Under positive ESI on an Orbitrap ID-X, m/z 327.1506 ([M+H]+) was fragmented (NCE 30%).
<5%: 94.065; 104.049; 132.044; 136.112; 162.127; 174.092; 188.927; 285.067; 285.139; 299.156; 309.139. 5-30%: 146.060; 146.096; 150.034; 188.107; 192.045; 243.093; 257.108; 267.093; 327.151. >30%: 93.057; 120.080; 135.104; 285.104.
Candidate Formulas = C10H21F2N6O2P (+0.5 ppm), C19H19FN2O2 (+0.8 ppm), C13H25Cl2FN4 (-2.2 ppm), C22H18N2O (+4.3 ppm); 23 CHNOPSFCl formulas within 5 ppm
Formula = C19H19FN2O2
Precursor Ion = C19H20FN2O2+
Smiles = N(c1ccc(C(C)C)cc1)C1CC(=O)N(c2ccc(F)cc2)C1=O
